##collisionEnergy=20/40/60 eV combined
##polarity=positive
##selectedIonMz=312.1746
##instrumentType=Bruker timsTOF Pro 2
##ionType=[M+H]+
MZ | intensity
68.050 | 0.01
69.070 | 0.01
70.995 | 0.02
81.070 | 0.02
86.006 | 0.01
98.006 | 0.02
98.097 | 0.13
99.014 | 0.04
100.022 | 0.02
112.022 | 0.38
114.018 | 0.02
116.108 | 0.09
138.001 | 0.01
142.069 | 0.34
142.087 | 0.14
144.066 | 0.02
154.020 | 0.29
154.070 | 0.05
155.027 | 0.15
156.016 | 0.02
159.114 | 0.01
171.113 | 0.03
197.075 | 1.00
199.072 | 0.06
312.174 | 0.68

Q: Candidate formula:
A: C15H25N3O2S
Q: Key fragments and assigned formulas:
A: 197.075 C9H13N2OS+; 142.069 C7H12NS+; 112.022 C5H6NS+
Q: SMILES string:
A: CC(C)Cc1ncc(CNC(=O)N2CCC(C(C)O)C2)s1
